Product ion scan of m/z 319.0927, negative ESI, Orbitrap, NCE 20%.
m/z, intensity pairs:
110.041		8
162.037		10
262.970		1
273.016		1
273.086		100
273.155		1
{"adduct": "[M+HCOO]-", "formula": "C15H15FN2S", "smiles": "CC(NC(=S)Nc1ccc(F)cc1)c1ccccc1"}
